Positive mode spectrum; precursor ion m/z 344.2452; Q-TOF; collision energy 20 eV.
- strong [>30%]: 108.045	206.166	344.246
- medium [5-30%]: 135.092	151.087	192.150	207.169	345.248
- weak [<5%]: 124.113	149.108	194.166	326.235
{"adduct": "[M+H]+", "formula": "C19H29N5O", "smiles": "CCN1CCCC(CN(C)C(=O)c2cc[nH]c2C)C1c1cnn(C)c1", "name": "N-{[(2R,3S)-1-ethyl-2-(1-methyl-1H-pyrazol-4-yl)piperidin-3-yl]methyl}-N,2-dimethyl-1H-pyrrole-3-carboxamide"}
